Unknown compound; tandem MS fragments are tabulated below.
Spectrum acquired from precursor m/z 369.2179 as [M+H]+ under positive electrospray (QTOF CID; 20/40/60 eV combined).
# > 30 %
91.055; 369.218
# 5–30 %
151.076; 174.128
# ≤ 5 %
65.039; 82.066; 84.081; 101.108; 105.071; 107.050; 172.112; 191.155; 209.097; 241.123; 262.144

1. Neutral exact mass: 368.2100
2. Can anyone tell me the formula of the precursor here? C22H29N2O3+
3. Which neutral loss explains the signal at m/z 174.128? C10H13NO3
4. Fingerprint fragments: 107.050 = hydroxybenzyl; 91.055 = benzyl/tropylium; 84.081 = tetrahydropyridinium (piperidine type)
5. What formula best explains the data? C22H28N2O3
6. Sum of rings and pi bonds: 10
7. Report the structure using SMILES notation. C(C(=O)NC1CCN(Cc2ccccc2)CC1)c1ccc(OC)c(OC)c1
